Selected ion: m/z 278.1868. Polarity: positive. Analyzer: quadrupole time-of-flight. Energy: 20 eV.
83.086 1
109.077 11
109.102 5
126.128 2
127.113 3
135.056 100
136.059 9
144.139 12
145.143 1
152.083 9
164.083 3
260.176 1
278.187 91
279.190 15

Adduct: [M+H]+
Candidate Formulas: C15H23N3O2 (+1.8 ppm), C14H28ClNO2 (-4.8 ppm), C10H24ClN7 (+4.9 ppm); 7 CHNOPSFCl formulas within 10 ppm
Formula: C15H23N3O2
Smiles: Cc1ccc(NC(=O)NCC2CCOC2C(C)C)cn1
